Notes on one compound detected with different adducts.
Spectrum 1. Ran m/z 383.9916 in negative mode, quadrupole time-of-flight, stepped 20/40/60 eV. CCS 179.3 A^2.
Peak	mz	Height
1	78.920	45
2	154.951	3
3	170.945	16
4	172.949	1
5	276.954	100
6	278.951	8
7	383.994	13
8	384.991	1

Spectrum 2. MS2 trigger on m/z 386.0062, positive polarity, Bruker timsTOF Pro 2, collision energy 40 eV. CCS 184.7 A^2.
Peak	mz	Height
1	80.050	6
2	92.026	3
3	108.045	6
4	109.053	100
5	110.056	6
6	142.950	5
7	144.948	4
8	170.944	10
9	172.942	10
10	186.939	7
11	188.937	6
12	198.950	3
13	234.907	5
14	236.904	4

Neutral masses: 384.9989 from 383.9916 as [M-H]-, 384.9989 from 386.0062 as [M+H]+.
Candidate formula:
C15H16BrNO4S
Fragment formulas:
from the [M+H]+ precursor, 170.944 C6H4BrO+; 142.950 C5H4Br+; 109.053 C6H7NO+; 108.045 C6H6NO+; 80.050 C5H6N+
Can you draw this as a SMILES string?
CCCOc1cc(S(=O)(=O)Nc2ccccc2O)ccc1Br
